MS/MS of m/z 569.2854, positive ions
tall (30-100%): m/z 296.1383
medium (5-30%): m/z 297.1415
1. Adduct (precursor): [2M+Na]+
2. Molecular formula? C15H19N3O2
3. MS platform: Bruker timsTOF Pro 2
4. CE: 20/40/60 eV combined
5. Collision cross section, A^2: 242.2
